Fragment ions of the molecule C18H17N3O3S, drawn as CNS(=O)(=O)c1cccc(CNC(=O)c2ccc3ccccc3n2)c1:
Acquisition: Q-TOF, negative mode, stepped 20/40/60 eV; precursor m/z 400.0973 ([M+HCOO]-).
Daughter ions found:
TALL (over 30%): 354.0909 | MEDIUM (5 to 30%): 170.0288,197.0392,225.0321,225.0355 | SHORT (up to 5%): 93.9962,197.0439,225.0390
